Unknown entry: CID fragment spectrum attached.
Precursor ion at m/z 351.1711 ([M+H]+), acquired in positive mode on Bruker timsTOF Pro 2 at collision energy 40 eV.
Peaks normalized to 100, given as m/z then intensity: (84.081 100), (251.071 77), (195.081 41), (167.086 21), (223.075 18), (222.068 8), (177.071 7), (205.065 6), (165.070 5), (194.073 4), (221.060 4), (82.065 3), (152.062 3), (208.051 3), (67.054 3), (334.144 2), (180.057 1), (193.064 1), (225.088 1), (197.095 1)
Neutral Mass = 350.1630
Precursor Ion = C21H23N2O3+
Diagnostic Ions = 84.081 = tetrahydropyridinium (piperidine type)
Formula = C21H22N2O3
Groups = amide; methoxy; secondary amine; benzene ring; piperidine; furan
Smiles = COc1ccccc1-c1cccc2cc(C(=O)NC3CCNCC3)oc12
